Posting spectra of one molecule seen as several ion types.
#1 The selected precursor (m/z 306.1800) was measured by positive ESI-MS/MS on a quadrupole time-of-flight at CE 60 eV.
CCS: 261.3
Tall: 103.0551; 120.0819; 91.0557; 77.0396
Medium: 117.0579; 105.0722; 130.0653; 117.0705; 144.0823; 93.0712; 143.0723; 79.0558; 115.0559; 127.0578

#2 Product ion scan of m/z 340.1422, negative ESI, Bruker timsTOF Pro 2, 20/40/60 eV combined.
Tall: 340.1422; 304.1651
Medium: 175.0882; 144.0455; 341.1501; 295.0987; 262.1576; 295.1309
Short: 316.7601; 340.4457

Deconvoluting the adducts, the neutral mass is 305.1727 from 306.1800 as [M+H]+, 305.1728 from 340.1422 as [M+Cl]-.
1. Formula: C16H23N3O3
2. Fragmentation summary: from the [M+Cl]- precursor, 304.1651 C16H22N3O3-; 175.0882 C10H11N2O-; 144.0455 C9H6NO-
3. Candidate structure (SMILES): c1cccc(C(CN2CCOCC2)NC(=O)CNC(C)=O)c1
